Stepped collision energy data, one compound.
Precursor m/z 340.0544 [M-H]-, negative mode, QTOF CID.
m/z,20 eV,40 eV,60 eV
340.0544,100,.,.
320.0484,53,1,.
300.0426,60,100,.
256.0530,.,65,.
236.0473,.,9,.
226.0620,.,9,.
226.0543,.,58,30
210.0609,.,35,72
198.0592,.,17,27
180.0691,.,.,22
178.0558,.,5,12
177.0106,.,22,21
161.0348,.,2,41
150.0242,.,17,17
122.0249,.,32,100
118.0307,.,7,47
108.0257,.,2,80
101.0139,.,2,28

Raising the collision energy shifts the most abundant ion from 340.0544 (C14H9F3N3O4-) to 122.0249 (C6H4NO2-).
For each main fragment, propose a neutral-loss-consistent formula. 320.0484 C14H8F2N3O4-, 300.0426 C14H7FN3O4-, 256.0530 C13H7FN3O2-, 180.0691 C12H8N2-, 177.0106 C8H2FN2O2-, 122.0249 C6H4NO2-, 101.0139 C6HN2-
Give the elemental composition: C14H10F3N3O4
Compound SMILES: O=C(Nc1cccn(CC(F)(F)F)c1=O)c1ccc([N+](=O)[O-])cc1
What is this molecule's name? 4-nitro-N-[2-oxo-1-(2,2,2-trifluoroethyl)-1,2-dihydropyridin-3-yl]benzamide
